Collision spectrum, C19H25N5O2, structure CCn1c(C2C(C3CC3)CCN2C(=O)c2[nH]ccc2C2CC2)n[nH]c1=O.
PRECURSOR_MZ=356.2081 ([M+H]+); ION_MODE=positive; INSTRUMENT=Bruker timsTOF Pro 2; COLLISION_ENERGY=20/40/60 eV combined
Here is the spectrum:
68.051:4 77.040:10 79.055:18 81.071:4 86.036:5 106.066:76 110.097:76 114.067:10 134.061:39 223.156:100 249.136:7 356.209:6
